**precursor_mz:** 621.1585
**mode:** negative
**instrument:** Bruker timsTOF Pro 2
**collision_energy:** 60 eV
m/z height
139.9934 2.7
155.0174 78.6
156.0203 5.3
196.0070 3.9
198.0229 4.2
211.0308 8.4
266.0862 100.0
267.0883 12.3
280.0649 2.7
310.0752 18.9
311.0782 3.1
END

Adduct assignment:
[2M-H]-
Enter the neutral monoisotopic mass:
311.0827
Molecular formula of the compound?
C14H17NO5S
What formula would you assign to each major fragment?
310.0752 C14H16NO5S-; 266.0862 C13H16NO3S-; 198.0229 C8H8NO3S-; 196.0070 C8H6NO3S-; 155.0174 C7H7O2S-
Which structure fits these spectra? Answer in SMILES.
CC1(C(=O)O)CCN(C(=O)c2ccc(S(C)(=O)=O)cc2)C1
